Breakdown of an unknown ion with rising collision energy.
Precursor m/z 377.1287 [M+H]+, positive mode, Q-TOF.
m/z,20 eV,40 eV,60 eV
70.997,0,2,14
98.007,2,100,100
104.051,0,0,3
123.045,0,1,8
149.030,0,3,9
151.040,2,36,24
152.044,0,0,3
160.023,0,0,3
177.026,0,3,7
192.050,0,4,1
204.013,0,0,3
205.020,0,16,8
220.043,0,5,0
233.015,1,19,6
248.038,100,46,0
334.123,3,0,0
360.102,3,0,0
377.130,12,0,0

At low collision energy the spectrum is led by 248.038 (C12H10NO3S+); at high energy, 98.007 (C4H4NS+) takes over.
Fragments: 248.038 C12H10NO3S+; 151.040 C8H7O3+; 98.007 C4H4NS+
Formula: C17H20N4O4S
Smiles: COc1cc(C(=O)N2CCC(NC(N)=O)C2)ccc1OCc1cscn1
